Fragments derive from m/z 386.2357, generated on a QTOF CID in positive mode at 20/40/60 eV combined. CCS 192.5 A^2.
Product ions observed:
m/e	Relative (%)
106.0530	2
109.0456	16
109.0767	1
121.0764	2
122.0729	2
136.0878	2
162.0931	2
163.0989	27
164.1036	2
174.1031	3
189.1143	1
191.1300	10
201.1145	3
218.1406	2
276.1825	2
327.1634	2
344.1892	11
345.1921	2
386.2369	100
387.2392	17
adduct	[M+H]+
neutral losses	C3H6 (propene) to 344.1892
formula	C21H28FN5O
smiles	CC(C)N(Cc1cccc(F)c1)C(=O)c1nc(C)c(C)c(N2CCC(N)C2)n1
